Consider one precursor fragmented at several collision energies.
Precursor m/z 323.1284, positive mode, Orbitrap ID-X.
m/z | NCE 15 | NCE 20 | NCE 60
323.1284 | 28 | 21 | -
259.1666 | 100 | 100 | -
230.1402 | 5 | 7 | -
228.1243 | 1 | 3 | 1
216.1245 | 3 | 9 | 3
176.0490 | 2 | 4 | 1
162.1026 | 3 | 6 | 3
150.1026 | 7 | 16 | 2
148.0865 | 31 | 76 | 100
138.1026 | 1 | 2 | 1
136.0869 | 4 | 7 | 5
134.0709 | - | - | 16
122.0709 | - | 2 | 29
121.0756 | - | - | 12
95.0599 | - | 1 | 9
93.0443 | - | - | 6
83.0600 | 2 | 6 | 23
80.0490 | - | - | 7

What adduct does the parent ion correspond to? [M+H]+. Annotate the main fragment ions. 150.1026 C8H12N3+, 148.0865 C8H10N3+, 134.0709 C7H8N3+, 122.0709 C6H8N3+, 121.0756 C7H9N2+, 83.0600 C4H7N2+. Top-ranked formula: C13H18N6O2S. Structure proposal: Cc1ccc(N2CC(N(C)S(=O)(=O)c3nccn3C)C2)nn1.
